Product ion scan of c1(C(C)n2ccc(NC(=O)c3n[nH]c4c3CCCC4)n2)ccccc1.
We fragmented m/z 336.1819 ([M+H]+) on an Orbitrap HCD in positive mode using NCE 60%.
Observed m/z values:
(79.054,9) <C6H7+>
(95.049,5)
(103.054,7) <C8H7+>
(105.070,85) <C8H9+>
(149.071,14) <C8H9N2O+>
(167.081,100)
(214.109,5) <C11H12N5+>
